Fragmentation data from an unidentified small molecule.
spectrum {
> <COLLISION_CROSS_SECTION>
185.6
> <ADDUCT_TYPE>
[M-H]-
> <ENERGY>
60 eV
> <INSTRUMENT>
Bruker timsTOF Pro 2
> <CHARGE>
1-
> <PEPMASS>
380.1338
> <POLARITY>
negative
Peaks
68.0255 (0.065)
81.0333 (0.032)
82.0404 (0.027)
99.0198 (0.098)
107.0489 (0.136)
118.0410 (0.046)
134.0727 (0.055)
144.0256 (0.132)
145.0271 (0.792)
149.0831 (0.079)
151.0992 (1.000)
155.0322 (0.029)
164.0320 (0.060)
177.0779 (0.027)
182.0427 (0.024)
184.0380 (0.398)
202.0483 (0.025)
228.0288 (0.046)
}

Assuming [M-H]-, what neutral mass results? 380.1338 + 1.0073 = 381.1411 Da.
Accurate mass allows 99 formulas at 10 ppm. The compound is C17H18F3N5O2 (-0.5 ppm, 10 rings plus double bonds).
Annotated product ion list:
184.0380 C9H5F3N-, loss of C8H12N4O2
151.0992 C7H11N4-, loss of C10H6F3NO2
149.0831 C7H9N4-, loss of C10H8F3NO2
145.0271 C7H4F3-, loss of C10H13N5O2
107.0489 C7H7O-, loss of C10H10F3N5O
99.0198 C3H3N2O2-, loss of C14H14F3N3
68.0255 C2H2N3-, loss of C15H15F3N2O2
Cleavage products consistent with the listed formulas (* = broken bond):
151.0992 *N1CCCCC1c1nc[nH]n1
149.0831 *N1CCCCC1c1nc[nH]n1
145.0271 *c1ccc(C(F)(F)F)cc1
107.0489 *C(=O)c1ccc(*)cc1
The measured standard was N-{2-oxo-2-[2-(1H-1,2,4-triazol-3-yl)piperidin-1-yl]ethyl}-4-(trifluoromethyl)benzamide (C17H18F3N5O2), SMILES O=C(NCC(=O)N1CCCCC1c1nc[nH]n1)c1ccc(C(F)(F)F)cc1.
